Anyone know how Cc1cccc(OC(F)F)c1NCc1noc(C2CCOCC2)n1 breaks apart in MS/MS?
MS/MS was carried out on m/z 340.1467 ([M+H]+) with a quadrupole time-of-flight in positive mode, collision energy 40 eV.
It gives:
166.0668(1.00)
146.0605(0.65) C9H8NO+
91.0550(0.40)
160.0875(0.34) C9H10N3+
118.0656(0.22) C8H8N+
138.0720(0.20)
117.0578(0.07) C8H7N+
161.0715(0.06)
300.1357(0.05) C16H18N3O3+
116.0501(0.05)
173.0656(0.04) C8H9F2NO+
143.0609(0.04)
133.0768(0.03)
119.0498(0.03)
83.0499(0.03) C5H7O+
133.0528(0.03)
CCS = 181.5
